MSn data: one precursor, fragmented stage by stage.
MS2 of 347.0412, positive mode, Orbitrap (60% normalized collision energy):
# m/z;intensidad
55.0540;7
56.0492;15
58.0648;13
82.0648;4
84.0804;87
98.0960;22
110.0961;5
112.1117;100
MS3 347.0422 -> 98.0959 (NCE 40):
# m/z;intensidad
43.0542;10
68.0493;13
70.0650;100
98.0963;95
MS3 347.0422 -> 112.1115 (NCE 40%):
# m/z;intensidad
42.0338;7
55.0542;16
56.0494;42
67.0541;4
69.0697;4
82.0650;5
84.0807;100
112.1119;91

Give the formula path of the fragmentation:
C13H20BrN2O2S+ -(C7H8BrNO2S)-> C6H12N+
C13H20BrN2O2S+ -(C6H6BrNO2S)-> C7H14N+
ADDUCT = [M+H]+
FORMULA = C13H19BrN2O2S
NAME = 4-bromo-N-[(1-ethyl-2-pyrrolidinyl)methyl]benzenesulfonamide
SMILES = CCN1CCCC1CNS(=O)(=O)c1ccc(Br)cc1
